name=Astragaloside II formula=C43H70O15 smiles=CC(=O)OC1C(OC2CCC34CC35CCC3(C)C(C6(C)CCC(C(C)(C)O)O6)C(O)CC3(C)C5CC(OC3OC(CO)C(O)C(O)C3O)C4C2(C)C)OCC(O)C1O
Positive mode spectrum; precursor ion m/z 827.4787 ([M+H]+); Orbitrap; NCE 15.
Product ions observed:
HIGH at m/z 143.1066 [C8H15O2+]; 157.0495 [C7H9O4+]; 175.0603 [C7H11O5+].
MID at m/z 97.0282 [C5H5O2+]; 125.0959 [C8H13O+].
LOW at m/z 107.0853 [C8H11+]; 115.0389 [C5H7O3+]; 141.1274 [C9H17O+].
